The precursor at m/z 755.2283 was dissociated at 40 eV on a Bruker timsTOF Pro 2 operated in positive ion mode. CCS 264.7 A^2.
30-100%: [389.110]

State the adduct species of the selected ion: [2M+Na]+
What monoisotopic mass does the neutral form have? 366.1191
Which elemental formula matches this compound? C18H17F3N2O3
